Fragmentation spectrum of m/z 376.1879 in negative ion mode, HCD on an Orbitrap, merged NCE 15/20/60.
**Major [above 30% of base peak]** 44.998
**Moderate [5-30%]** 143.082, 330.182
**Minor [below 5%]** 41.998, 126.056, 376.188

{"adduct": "[M+HCOO]-", "formula": "C18H25N3O3", "smiles": "Cc1ccc2c(c1)C(NC(=O)NCC1CCC(C(N)=O)O1)C(C)C2"}
